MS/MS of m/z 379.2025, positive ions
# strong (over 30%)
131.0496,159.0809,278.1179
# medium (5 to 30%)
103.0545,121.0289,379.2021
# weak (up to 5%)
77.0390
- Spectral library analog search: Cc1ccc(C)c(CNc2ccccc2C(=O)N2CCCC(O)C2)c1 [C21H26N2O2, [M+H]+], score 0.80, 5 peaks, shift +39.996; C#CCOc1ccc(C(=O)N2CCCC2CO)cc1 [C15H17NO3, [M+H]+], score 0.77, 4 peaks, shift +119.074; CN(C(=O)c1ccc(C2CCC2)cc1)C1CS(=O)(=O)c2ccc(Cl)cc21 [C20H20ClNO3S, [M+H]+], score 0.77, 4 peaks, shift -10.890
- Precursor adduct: [M+H]+
- Monoisotopic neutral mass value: 378.1943
- what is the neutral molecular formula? C23H26N2O3
- Unsaturation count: 12
- Any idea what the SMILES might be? O=C(Nc1ccc(C(=O)NC2CCOCC2)cc1)c1ccc(C2CCC2)cc1
- Which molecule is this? 4-cyclobutyl-N-{4-[(oxan-4-yl)carbamoyl]phenyl}benzamide
- Instrument: Bruker timsTOF Pro 2
- CE: stepped 20/40/60 eV
- Collision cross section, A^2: 210.8
